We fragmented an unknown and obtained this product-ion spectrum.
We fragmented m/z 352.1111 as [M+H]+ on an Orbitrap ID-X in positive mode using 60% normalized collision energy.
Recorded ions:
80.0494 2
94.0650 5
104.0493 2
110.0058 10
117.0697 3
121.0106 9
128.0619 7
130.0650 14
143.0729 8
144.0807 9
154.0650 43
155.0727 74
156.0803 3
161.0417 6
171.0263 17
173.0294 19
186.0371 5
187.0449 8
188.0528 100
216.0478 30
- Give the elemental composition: C19H17N3O2S
- Does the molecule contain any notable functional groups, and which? amide, benzene ring, thiophene
- Identify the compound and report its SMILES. NC(=O)c1cccc(NC(=O)c2c(-n3cccc3)sc3c2CCC3)c1
